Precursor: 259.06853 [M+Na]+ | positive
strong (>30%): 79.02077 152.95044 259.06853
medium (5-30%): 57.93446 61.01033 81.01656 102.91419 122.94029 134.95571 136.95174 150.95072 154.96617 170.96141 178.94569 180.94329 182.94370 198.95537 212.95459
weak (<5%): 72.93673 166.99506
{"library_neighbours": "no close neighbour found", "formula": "C11H12N2O4", "precursor_ion": "C11H12N2NaO4+", "smiles": "COc1ccc(C(=O)O)cc1N1CCNC1=O", "instrument": "Orbitrap ID-X", "collision_energy": "stepped or merged NCE 20/30/60"}
